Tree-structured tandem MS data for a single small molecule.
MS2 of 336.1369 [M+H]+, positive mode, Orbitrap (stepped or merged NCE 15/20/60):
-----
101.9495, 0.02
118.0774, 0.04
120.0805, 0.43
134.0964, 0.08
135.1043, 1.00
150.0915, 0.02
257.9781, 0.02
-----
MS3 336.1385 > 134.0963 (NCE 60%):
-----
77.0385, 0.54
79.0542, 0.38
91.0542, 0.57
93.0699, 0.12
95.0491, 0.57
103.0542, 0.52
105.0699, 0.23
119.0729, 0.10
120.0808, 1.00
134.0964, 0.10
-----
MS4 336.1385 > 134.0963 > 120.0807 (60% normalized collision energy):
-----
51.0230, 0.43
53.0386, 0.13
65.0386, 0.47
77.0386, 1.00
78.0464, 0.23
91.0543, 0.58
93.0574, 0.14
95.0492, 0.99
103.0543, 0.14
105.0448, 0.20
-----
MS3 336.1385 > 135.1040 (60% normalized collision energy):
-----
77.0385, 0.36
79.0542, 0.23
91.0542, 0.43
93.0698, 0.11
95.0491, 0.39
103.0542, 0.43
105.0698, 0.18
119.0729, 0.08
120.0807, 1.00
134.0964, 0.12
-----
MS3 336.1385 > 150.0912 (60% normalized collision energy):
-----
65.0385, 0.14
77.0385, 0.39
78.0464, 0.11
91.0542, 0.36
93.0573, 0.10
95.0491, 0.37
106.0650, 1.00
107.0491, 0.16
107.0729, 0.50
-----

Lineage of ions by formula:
C16H22N3O3S+ -(C7H10N2O3S)-> C9H12N+ -(CH2)-> C8H10N+
C16H22N3O3S+ -(C7H9N2O3S)-> C9H13N+
formula	C16H21N3O3S
smiles	CNC(=O)c1cc(S(=O)(=O)N(C)c2cccc(C)c2C)cn1C
